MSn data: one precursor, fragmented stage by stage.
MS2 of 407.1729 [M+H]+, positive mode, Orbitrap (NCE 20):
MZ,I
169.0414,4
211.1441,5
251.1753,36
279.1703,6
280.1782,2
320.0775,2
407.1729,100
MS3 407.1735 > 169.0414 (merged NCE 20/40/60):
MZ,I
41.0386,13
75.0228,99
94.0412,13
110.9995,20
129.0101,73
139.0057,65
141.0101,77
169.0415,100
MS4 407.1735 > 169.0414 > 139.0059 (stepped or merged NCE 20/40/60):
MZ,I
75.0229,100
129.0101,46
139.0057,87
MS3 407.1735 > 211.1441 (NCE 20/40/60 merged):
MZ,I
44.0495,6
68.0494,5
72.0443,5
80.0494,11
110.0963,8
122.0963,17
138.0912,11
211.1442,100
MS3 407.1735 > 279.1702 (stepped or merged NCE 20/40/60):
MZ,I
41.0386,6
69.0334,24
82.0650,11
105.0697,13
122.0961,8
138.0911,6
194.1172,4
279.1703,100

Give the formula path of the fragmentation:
C21H28ClN2O4+ -(C12H18N2O3)-> C9H10ClO+
C21H28ClN2O4+ -(C10H9ClO2)-> C11H19N2O2+
C21H28ClN2O4+ -(C6H5ClO)-> C15H23N2O3+
1. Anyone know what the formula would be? C21H27ClN2O4
2. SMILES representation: CN1CC2(CC3CCC(C2)N3C(=O)C(C)(C)Oc2ccc(Cl)cc2)OCC1=O
